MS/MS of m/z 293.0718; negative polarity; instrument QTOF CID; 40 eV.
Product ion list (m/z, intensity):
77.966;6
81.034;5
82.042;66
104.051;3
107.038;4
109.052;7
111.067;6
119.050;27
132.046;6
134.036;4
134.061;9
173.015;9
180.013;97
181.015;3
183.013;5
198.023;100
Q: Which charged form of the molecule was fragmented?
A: [M-H]-
Q: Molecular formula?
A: C12H14N4O3S
Q: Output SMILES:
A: O=S(=O)(NCCc1ncn[nH]1)c1cccc2c1OCC2
